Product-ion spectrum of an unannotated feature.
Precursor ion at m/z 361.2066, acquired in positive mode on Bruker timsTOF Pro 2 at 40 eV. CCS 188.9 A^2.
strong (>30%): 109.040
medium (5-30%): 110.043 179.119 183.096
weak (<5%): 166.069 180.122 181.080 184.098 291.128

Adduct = [M+H]+
Formula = C19H28N4OS
Groups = amide; piperidine; pyrazole; thiazole
Name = 4-(5-methyl-1,3-thiazol-2-yl)-1-[5-methyl-1-(pentan-3-yl)-1H-pyrazole-3-carbonyl]piperidine
Smiles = N1(C(=O)c2cc(C)n(C(CC)CC)n2)CCC(c2ncc(C)s2)CC1
